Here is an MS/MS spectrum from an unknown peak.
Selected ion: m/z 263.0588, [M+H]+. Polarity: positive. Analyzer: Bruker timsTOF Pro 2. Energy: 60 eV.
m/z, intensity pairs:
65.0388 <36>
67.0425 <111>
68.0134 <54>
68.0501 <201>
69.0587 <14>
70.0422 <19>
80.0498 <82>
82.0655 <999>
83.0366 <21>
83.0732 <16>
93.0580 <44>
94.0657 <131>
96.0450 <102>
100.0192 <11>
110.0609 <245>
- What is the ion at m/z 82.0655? C5H8N+
- Going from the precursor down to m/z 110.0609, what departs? C7H4ClNO
- Provide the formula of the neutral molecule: C13H11ClN2O2
- Which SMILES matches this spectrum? Cc1noc(C)c1COc1ccc(C#N)cc1Cl
